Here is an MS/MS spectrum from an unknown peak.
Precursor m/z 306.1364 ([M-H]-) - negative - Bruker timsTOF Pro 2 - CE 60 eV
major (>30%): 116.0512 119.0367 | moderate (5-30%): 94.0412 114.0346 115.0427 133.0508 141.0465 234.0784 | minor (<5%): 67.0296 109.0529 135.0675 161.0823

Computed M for [M-H]-: 306.1364 + 1.0073 = 307.1437
The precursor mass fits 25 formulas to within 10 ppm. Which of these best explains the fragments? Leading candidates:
C17H17N5O +1.2 ppm, 100%
C15H22N3O2P -4.2 ppm, 95%
C16H22ClN3O -4.8 ppm, 95%
C12H17F4N5 +5.4 ppm, 93%
C16H21NO5 +5.5 ppm, 95%
The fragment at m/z 141.0465 argues against C16H21NO5, since only C17H17N5O gives a fit, namely C9H5N2-.
Formula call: C17H17N5O | +1.2 ppm | RDBE 12
How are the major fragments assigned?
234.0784 C13H8N5-, loss of C4H8O
141.0465 C9H5N2-, loss of C8H11N3O
119.0367 C5H3N4-, loss of C12H13NO
116.0512 C8H6N-, loss of C9H10N4O
94.0412 C4H4N3-, loss of C13H12N2O
Which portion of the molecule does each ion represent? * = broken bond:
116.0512 *c1cccc2cc[nH]c12
94.0412 *Nc1cncnc1*
Our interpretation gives N-[4-(pyrrolidin-1-yl)pyrimidin-5-yl]-1H-indole-7-carboxamide (C17H17N5O): O=C(Nc1cncnc1N1CCCC1)c1cccc2cc[nH]c12
